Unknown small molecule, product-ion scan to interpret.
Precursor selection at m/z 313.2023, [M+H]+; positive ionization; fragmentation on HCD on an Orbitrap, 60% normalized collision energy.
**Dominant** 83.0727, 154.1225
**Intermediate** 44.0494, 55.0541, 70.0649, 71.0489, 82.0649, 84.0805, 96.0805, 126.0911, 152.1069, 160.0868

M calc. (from [M+H]+): 313.2023 - 1.0073 = 312.1950 Da
5 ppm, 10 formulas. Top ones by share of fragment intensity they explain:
C18H24N4O 0.0 ppm, 100%
C8H22F2N10O +1.3 ppm, 87%
C15H25FN4O2 -3.6 ppm, 96%
C11H21FN10 +5.0 ppm, 74%
The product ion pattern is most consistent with C18H24N4O (mass error 0.0 ppm, RDBE 9).
Fragment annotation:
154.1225 C9H16NO+, loss of C9H9N3
152.1069 C9H14NO+, loss of C9H11N3
126.0911 C7H12NO+, loss of C11H13N3
96.0805 C6H10N+, loss of C12H15N3O
84.0805 C5H10N+, loss of C13H15N3O; tetrahydropyridinium (piperidine type)
83.0727 C5H9N+, loss of C13H16N3O
82.0649 C5H8N+, loss of C13H17N3O
70.0649 C4H8N+, loss of C14H17N3O
55.0541 C4H7+, loss of C14H18N4O
Structural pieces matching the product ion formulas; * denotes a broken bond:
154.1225 *C1CCN(C2CCOC2)CC1
152.1069 *C1CCN(C2CCOC2)CC1
84.0805 *C1CCN(*)CC1
83.0727 *C1CCN(*)CC1
Annotated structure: 6-methyl-N-[1-(oxolan-3-yl)piperidin-4-yl]quinazolin-4-amine (C18H24N4O), Cc1ccc2ncnc(NC3CCN(C4CCOC4)CC3)c2c1
